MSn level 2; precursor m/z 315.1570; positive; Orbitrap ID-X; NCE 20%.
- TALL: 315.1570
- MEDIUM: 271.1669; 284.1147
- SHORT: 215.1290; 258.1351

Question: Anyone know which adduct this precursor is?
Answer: [M+H]+
Question: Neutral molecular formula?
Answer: C15H18N6O2
Question: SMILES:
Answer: Cn1c(=O)cc(N2CC3CN(c4ccncn4)CC3C2)[nH]c1=O
